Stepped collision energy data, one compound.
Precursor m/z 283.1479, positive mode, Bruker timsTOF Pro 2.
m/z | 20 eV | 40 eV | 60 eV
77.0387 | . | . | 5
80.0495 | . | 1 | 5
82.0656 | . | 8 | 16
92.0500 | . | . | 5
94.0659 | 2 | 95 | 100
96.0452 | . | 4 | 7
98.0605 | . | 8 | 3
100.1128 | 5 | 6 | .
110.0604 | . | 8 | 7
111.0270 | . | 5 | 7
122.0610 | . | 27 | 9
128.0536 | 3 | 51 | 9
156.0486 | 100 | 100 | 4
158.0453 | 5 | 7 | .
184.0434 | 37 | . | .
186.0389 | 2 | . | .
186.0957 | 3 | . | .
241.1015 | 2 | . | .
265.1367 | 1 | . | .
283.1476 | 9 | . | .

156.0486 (C7H10NOS+) is most intense at low collision energy but is overtaken by 94.0659 (C6H8N+) at high collision energy.
adduct	[M+H]+
fragments	184.0434 C8H10NO2S+; 156.0486 C7H10NOS+; 128.0536 C6H10NS+; 122.0610 C7H8NO+; 94.0659 C6H8N+; 82.0656 C5H8N+
formula	C14H22N2O2S
smiles	C1(C(=O)N(C(C)C)C2CC2)CSC2(C)CCC(=O)N12
